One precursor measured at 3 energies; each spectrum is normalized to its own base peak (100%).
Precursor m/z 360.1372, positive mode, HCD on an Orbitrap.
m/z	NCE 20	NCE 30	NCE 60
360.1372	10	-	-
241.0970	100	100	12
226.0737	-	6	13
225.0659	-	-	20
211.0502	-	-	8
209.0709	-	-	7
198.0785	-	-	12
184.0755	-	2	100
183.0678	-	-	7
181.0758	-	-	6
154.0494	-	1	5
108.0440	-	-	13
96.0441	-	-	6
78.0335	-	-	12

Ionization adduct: [M+H]+. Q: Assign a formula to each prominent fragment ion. 241.0970 C14H13N2O2+, 226.0737 C13H10N2O2+, 225.0659 C13H9N2O2+, 198.0785 C12H10N2O+, 108.0440 C6H6NO+, 78.0335 C5H4N+. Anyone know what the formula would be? C18H21N3O3S. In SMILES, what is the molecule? COc1cccnc1C(=O)Nc1cccc(CN=S2(=O)CCCC2)c1.
